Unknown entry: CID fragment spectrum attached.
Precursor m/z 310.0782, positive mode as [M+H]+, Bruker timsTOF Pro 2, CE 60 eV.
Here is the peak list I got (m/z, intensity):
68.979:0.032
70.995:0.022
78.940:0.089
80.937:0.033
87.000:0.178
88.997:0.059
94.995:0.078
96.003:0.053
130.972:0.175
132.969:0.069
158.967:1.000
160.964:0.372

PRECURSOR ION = C14H17ClN3OS+
FORMULA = C14H16ClN3OS
GROUPS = amide; thiophene; pyrazole; aryl chloride
SMILES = Cc1csc(C(=O)NC2CC(Cn3cccn3)C2)c1Cl
NAME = 3-chloro-4-methyl-N-[(1s,3s)-3-[(1H-pyrazol-1-yl)methyl]cyclobutyl]thiophene-2-carboxamide
